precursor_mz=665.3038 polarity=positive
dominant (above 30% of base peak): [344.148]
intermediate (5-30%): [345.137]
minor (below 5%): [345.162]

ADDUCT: [2M+Na]+
NEUTRAL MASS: 321.1576
FORMULA: C17H23NO5
FRAGMENTS: 344.148 C17H23NNaO5+
RDBE: 7
GROUPS: carboxylic acid; amide; methoxy; benzene ring; morpholine
SMILES: COc1ccccc1CC(C)CC(=O)N1CCOC(C(=O)O)C1
INSTRUMENT: Bruker timsTOF Pro 2
COLLISION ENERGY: 40 eV
CCS: 238.4
